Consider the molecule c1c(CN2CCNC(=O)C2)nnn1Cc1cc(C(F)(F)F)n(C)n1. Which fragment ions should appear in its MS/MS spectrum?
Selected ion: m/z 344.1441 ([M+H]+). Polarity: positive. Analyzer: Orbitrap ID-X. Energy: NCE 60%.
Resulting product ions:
44.0496(3%); 56.0495(2%); 68.9947(2%); 72.0444(5%); 85.0761(5%); 101.0710(5%); 110.0213(10%); 116.0307(2%); 119.0605(2%); 120.0683(4%); 141.0260(4%); 149.0510(2%); 161.0321(3%); 163.0479(100%); 169.0573(4%); 175.0480(2%); 176.0560(5%); 181.0585(42%); 189.0635(6%); 196.0681(2%)
